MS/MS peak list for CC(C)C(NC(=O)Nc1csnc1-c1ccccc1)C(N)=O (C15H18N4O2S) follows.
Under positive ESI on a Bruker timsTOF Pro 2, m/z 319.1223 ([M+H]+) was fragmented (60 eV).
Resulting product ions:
strong (>30%): 185.018 [C10H5N2S+]
medium (5-30%): 102.034 132.045 158.007 [C9H4NS+] 203.030 [C10H7N2OS+]
weak (<5%): 72.082 [C4H10N+] 77.039 [C6H5+] 104.051 121.011 129.045 130.030 132.069 141.045 148.022 160.023 [C9H6NS+] 186.014 [C9H4N3S+]
